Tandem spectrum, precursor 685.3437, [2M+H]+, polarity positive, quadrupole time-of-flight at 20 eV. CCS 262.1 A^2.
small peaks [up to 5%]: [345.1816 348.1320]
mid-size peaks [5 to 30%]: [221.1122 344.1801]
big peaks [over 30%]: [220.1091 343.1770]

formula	C18H22N4O3
fragments	343.1770 C18H23N4O3+; 220.1091 C11H14N3O2+
rdbe	10
smiles	Cc1ccc(O)c(NC(=O)C2CCC(=O)N(C)C2c2cnn(C)c2)c1
